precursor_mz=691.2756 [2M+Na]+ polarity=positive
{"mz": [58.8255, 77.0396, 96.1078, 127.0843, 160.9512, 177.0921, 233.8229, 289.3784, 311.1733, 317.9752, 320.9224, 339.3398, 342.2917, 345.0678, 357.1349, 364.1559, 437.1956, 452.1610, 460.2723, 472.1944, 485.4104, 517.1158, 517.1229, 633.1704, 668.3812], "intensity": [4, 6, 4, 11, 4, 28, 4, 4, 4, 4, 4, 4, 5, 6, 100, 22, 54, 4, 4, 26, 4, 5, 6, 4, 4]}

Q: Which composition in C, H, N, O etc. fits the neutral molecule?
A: C19H18N4O2
Q: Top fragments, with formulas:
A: 77.0396 C6H5+
Q: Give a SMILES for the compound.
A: c1(N(C)c2ccccc2NC(=O)c2ccc(=O)n(C)n2)ccccc1
Q: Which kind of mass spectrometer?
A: Bruker timsTOF Pro 2
Q: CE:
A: stepped 20/40/60 eV
Q: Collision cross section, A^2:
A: 239.9
